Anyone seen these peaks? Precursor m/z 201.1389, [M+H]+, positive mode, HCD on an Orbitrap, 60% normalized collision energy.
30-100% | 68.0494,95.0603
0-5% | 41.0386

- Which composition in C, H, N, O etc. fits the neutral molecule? C13H16N2
- Can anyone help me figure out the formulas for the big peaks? 95.0603 C5H7N2+
- Molecule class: Benzenoids > Benzene and substituted derivatives > Xylenes
- What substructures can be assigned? benzene ring, imidazole
- Structural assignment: c1(C)cccc(C(C)c2cnc[nH]2)c1C
